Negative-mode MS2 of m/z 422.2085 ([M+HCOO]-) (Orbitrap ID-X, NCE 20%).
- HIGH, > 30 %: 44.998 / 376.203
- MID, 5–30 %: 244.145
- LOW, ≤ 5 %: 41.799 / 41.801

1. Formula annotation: C23H27N3O2
2. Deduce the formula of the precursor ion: C24H28N3O4-
3. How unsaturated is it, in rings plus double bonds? 12
4. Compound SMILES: O=C(NC1CC1c1cccnc1)C1CCN(C(=O)CCc2ccccc2)CC1
